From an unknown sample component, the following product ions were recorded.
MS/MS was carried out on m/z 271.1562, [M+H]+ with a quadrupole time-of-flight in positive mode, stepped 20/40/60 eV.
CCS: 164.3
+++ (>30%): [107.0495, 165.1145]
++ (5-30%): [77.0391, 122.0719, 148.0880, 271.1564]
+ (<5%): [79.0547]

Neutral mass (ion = [M+H]+): 271.1562 - 1.0073 = 270.1489 Da.
16 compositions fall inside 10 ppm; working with C15H18N4O (+3.2 ppm; RDBE 9).
Product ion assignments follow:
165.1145 C8H13N4+, loss of C7H6O
148.0880 C8H10N3+, loss of C7H9NO
122.0719 C6H8N3+, loss of C9H11NO
107.0495 C7H7O+, loss of C8H12N4; hydroxybenzyl
77.0391 C6H5+, loss of C9H14N4O; phenyl
Assigned: 4-{[4-(pyridazin-3-yl)piperazin-1-yl]methyl}phenol / C15H18N4O / Oc1ccc(CN2CCN(c3cccnn3)CC2)cc1
